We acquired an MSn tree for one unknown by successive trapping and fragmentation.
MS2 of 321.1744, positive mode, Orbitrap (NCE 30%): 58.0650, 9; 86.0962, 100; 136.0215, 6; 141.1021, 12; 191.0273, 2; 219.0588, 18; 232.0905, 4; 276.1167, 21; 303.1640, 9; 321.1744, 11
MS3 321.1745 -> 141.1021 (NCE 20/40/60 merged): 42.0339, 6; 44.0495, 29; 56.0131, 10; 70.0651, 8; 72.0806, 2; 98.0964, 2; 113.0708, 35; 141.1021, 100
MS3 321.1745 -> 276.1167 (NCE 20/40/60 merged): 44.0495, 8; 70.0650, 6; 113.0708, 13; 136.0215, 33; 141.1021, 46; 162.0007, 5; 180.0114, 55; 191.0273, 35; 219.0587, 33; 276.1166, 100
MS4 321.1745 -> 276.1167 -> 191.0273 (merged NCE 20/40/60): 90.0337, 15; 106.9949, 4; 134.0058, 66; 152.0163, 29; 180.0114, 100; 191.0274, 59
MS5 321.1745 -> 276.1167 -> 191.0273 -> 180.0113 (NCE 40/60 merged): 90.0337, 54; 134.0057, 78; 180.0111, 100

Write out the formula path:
C16H25N4OS+ -(C9H12N2S)-> C7H13N2O+
C16H25N4OS+ -(C2H7N)-> C14H18N3OS+ -(C5H11N)-> C9H7N2OS+
What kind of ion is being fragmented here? [M+H]+. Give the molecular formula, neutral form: C16H24N4OS. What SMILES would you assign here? CN(C)CCCNCCCNC(=O)c1nc2ccccc2s1.
